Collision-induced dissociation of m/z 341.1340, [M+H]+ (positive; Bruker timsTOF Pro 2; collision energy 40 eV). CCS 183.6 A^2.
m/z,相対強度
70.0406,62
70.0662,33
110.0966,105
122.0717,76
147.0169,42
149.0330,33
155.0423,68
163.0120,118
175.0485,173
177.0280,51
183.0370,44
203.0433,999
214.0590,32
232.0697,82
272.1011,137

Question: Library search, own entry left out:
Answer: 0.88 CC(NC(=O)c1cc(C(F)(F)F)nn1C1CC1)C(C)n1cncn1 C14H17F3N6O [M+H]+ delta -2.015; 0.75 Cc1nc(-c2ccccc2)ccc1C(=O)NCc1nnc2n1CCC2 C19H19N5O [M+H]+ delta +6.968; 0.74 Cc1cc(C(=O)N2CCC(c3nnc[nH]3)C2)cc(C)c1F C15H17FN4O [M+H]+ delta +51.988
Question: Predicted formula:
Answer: C14H15F3N6O
Question: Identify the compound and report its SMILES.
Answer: C(=O)(NCC1(n2cncn2)CC1)c1cc(C(F)(F)F)nn1C1CC1
